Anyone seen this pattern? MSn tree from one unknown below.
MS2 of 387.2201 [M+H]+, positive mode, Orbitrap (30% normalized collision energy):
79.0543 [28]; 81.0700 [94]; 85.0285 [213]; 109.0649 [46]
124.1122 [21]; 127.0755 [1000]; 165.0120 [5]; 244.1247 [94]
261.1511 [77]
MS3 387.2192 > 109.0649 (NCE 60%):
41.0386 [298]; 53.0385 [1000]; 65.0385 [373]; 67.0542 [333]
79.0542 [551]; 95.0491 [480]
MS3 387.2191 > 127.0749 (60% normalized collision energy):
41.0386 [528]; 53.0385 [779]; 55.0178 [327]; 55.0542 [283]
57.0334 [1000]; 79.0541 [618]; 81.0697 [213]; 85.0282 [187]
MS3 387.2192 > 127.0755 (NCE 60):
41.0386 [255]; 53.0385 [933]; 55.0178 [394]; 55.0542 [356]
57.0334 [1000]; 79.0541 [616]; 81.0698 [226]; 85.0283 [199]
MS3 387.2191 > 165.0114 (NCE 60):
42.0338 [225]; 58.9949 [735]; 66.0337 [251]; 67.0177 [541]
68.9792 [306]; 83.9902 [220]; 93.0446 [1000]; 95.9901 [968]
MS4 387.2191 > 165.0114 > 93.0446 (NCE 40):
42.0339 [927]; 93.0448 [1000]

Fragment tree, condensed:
C21H28FN4O2+ -(C14H19FN4O)-> C7H9O+
C21H28FN4O2+ -(C14H17FN4)-> C7H11O2+
C21H28FN4O2+ -(C14H17FN4)-> C7H11O2+
formula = C21H27FN4O2
smiles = N1(c2ncc(C#N)cc2F)CCC(C2(NC(=O)CCC3CCCO3)CC2)CC1
